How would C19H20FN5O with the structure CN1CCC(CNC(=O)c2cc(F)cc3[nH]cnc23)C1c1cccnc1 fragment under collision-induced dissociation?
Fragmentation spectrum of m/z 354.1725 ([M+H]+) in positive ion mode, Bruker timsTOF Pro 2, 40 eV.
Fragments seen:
low abundance, up to 5%: m/z 80.049	130.065	135.036
less abundant, 5 to 30%: m/z 96.081	120.081	132.081	144.081	163.124	175.123	192.057
abundant, over 30%: m/z 163.031
